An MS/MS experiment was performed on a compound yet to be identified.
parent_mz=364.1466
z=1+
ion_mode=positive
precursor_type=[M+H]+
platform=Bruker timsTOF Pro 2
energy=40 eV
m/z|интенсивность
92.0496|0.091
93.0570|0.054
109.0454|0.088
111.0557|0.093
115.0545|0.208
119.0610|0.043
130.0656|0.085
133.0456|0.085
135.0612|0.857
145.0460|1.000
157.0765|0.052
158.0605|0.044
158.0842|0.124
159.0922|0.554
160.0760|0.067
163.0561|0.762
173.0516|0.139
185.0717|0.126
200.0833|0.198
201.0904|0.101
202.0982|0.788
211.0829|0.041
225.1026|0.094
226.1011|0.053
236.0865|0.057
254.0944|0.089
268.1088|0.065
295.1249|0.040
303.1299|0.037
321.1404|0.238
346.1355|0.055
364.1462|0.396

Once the [M+H]+ adduct is accounted for, M = 364.1466 - 1.0073 = 363.1393 Da.
Elemental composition C21H18FN3O2 (+2.8 ppm, RDBE 14), picked from 84 formulas within 10 ppm.
So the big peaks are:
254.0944 C14H12N3O2+, loss of C7H7F
163.0561 C10H8FO+, loss of C11H11N3O
159.0922 C10H11N2+, loss of C11H8FNO2
158.0842 C10H10N2+, loss of C11H9FNO2
145.0460 C10H6F+, loss of C11H13N3O2
135.0612 C9H8F+, loss of C12H11N3O2
115.0545 C9H7+, loss of C12H12FN3O2
111.0557 C5H7N2O+, loss of C16H12FNO
92.0496 C6H6N+, loss of C15H13FN2O2
The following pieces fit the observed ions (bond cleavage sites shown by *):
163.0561 *C(=O)C1CC1c1ccc(F)cc1
135.0612 *C1CC1c1ccc(F)cc1
115.0545 *c1ccc(C2CC2*)cc1
111.0557 *Oc1nccc(C)n1
These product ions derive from c1cc(C)nc(Oc2ccc(NC(=O)C3CC3c3ccc(F)cc3)cc2)n1, molecular formula C21H18FN3O2.
